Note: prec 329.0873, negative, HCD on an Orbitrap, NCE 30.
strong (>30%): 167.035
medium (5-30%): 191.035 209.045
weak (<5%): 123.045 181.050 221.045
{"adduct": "[M-H]-", "neutral_losses": "C6H10O5 (an anhydrohexose) to 167.035", "formula": "C14H18O9", "smiles": "CC(=O)c1c(O)cc(OC2OC(CO)C(O)C(O)C2O)cc1O", "name": "Phloracetophenone 4'-O-glucoside"}
